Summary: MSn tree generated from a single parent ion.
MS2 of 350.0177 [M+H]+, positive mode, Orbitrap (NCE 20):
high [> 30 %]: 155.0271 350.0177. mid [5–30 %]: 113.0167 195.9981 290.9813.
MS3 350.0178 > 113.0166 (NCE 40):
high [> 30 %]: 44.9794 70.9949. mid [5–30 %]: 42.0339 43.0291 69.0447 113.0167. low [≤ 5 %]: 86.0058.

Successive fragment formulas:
C15H13ClN3OS2+ -(C11H8ClNOS)-> C4H5N2S+
Based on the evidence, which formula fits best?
C15H12ClN3OS2
Compound:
N-(4-{[(7-chloroquinolin-4-yl)sulfanyl]methyl}-1,3-thiazol-2-yl)acetamide
Which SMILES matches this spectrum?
CC(=O)Nc1nc(CSc2ccnc3cc(Cl)ccc23)cs1
